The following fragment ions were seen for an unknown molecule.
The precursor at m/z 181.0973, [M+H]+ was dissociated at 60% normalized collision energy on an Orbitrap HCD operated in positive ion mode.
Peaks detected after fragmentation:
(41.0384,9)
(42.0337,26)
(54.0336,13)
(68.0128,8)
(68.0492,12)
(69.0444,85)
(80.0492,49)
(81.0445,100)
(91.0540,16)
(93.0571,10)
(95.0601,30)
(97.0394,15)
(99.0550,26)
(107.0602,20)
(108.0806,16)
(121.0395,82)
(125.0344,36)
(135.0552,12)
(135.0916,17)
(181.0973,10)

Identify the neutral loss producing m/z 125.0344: C4H8
Give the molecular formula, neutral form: C9H12N2O2
Annotated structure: CC1CCn2ncc(C(=O)O)c2C1
What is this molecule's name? 5-methyl-4H,5H,6H,7H-pyrazolo[1,5-a]pyridine-3-carboxylic acid
